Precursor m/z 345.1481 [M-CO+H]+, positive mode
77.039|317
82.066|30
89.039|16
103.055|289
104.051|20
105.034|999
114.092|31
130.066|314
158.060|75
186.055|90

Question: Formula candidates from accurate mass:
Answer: C16H24N2O6S (+0.6 ppm), C17H17FN6O3 (+3.0 ppm), C13H28N2O6S2 (-8.4 ppm), C15H16F4N6O (+9.6 ppm); 105 CHNOPSFCl formulas within 10 ppm
Question: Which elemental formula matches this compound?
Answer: C16H24N2O6S
Question: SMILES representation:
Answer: c1(OC)cc(OC)ccc1CCNS(=O)(=O)N1CCC(C(=O)O)CC1
Question: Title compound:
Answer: 1-{[2-(2,4-dimethoxyphenyl)ethyl]sulfamoyl}piperidine-4-carboxylic acid
Question: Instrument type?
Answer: Bruker timsTOF Pro 2
Question: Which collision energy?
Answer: 60 eV
Question: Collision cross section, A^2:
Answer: 179.0
